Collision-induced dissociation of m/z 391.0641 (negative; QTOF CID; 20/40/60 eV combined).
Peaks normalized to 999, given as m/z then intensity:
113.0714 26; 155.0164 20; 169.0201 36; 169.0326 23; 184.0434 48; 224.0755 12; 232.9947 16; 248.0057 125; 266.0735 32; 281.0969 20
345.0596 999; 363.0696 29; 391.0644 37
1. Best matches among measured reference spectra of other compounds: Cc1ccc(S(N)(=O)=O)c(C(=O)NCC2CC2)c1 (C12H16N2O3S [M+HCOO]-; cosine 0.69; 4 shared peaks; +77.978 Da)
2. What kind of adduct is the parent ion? [M+HCOO]-
3. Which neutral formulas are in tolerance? C13H18N2O5S2 (+0.5 ppm), C12H18Cl2F2N2O3 (-1.0 ppm), C11H20FO7PS (+2.2 ppm), C8H10F4N6O5 (+2.9 ppm); 120 CHNOPSFCl formulas within 10 ppm
4. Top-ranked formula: C13H18N2O5S2
5. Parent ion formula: C14H19N2O7S2-
6. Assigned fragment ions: 345.0596 C13H17N2O5S2-, 248.0057 C8H10NO4S2-, 184.0434 C8H10NO2S-
7. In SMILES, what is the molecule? Cc1ccc(S(C)(=O)=O)cc1S(=O)(=O)N1CC(CC(N)=O)C1
